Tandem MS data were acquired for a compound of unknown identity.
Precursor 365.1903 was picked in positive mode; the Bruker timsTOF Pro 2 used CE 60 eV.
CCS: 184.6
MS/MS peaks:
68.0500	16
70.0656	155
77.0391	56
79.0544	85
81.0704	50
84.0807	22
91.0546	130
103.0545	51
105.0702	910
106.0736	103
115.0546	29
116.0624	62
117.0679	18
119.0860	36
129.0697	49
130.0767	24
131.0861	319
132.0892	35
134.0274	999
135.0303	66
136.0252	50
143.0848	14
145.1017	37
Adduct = [M+H]+
Formula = C19H28N2O3S
Smiles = Cc1cccc(C2CCCCCN2C(=O)CCN2CCCS2(=O)=O)c1
